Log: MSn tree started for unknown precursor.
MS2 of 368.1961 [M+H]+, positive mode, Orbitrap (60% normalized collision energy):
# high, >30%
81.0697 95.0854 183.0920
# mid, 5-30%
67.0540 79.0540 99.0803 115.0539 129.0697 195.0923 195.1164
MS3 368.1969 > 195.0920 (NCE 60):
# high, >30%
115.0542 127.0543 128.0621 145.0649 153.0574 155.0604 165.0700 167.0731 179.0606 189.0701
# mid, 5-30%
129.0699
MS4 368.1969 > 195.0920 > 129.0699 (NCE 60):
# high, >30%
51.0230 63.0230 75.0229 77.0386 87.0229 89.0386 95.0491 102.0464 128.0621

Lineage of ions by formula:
C21H26N3O3+ -(C8H15NO3)-> C13H11N2+ -(C3H2N2)-> C10H9+
1. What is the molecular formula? C21H25N3O3
2. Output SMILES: Cc1nc(C)c(-c2ccc(C3CCC(CC(=O)O)CC3)cc2)nc1C(N)=O
